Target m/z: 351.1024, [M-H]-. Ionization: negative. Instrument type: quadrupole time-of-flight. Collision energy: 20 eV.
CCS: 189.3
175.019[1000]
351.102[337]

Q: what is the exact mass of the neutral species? 352.1093. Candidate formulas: C16H20N2O5S (+1.1 ppm), C19H19F3OS (-3.4 ppm), C9H20F3N4O5P (-7.6 ppm); 105 CHNOPSFCl formulas within 10 ppm. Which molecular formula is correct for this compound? C16H20N2O5S. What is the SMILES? Cc1ccc(CC(CNS(=O)(=O)c2c(C)noc2C)C(=O)O)cc1.
